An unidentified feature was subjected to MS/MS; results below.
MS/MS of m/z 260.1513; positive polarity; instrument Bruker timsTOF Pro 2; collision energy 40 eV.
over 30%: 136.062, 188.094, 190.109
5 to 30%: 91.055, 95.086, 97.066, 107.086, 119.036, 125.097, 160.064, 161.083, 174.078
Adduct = [M+H]+
Formula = C13H17N5O
Smiles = CC1(C)C(Nc2ncnc3[nH]ncc23)C2CCOC21
